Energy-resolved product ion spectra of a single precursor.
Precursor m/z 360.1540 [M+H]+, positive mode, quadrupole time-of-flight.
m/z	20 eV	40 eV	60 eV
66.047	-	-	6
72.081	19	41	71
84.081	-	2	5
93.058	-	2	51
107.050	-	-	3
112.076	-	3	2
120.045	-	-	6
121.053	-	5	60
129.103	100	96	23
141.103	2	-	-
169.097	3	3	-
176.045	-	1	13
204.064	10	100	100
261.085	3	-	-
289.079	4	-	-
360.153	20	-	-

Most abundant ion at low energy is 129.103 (C6H13N2O+); at high energy it is 204.064 (C9H9F3NO+).
FORMULA: C16H20F3N3O3
SMILES: O=C(CNc1cccc(OCC(F)(F)F)c1)NCC(=O)N1CCCC1
